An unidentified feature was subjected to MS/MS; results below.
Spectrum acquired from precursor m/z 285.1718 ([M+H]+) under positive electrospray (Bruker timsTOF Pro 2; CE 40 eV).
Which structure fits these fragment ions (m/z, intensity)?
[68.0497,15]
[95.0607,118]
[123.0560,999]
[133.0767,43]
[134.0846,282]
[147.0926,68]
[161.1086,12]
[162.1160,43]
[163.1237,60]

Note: [M+H]+ assumed; M = 285.1718 - 1.0073 = 284.1645 Da.
Candidate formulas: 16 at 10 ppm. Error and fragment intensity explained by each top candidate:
C13H21FN4O2 -1.2 ppm, 100%
C16H20N4O +2.9 ppm, 100%
C14H25N2O2P -3.0 ppm, 100%
C15H25ClN2O -3.6 ppm, 93%
C13H24N4OS -9.0 ppm, 100%
Result: C16H20N4O (+2.9 ppm, RDBE 9). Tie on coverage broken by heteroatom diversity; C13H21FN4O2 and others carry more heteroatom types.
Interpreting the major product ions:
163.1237 C10H15N2+, loss of C6H6N2O
162.1160 C10H14N2+, loss of C6H7N2O
147.0926 C9H11N2+, loss of C7H10N2O
134.0846 C8H10N2+, loss of C8H11N2O
133.0767 C8H9N2+, loss of C8H12N2O
123.0560 C6H7N2O+, loss of C10H14N2
95.0607 C5H7N2+, loss of C11H14N2O
The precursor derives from 1-ethyl-4-(2-ethyl-1H-imidazole-4-carbonyl)-1,2,3,4-tetrahydroquinoxaline (C16H20N4O), SMILES N1(CC)CCN(C(=O)c2c[nH]c(CC)n2)c2ccccc21.
